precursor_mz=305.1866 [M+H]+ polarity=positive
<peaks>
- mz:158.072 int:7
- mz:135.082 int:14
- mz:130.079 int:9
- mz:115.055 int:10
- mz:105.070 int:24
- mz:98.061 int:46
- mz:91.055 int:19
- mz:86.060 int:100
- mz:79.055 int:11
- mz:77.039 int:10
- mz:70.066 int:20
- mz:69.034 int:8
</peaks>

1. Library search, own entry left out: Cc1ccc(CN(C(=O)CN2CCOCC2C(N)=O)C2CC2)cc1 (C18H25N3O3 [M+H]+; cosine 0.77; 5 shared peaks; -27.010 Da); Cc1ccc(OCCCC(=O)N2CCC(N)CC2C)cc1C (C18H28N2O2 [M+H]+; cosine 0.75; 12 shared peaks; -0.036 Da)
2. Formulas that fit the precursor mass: C14H25FN2O4 (-1.7 ppm), C17H24N2O3 (+2.1 ppm), C17H27ClF2 (+7.9 ppm), C14H28N2O3S (-9.0 ppm), C12H22F2N6O (-9.8 ppm); 15 CHNOPSFCl formulas within 10 ppm
3. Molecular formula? C17H24N2O3
4. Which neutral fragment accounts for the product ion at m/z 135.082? C8H14N2O2
5. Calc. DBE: 7
6. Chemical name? 4-(3,4-dimethylphenoxy)-N-(6-oxopiperidin-3-yl)butanamide
7. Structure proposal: C(CCC(=O)NC1CCC(=O)NC1)Oc1ccc(C)c(C)c1
8. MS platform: Bruker timsTOF Pro 2
9. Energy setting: 60 eV
10. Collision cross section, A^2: 167.4
